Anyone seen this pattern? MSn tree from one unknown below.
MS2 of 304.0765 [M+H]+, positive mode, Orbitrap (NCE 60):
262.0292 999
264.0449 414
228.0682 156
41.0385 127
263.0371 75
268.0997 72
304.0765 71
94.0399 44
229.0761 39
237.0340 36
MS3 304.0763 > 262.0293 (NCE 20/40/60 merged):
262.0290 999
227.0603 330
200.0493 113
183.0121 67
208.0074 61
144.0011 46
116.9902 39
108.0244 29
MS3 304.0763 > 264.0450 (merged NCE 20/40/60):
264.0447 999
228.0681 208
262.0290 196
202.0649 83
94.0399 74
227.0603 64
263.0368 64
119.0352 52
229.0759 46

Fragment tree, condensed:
C14H12ClFN5+ -(C3H6)-> C11H6ClFN5+
C14H12ClFN5+ -(C3H4)-> C11H8ClFN5+
Question: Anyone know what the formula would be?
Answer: C14H11ClFN5
Question: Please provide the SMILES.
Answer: Fc1ccc(Nc2ncnc3c2ncn3C2CC2)cc1Cl
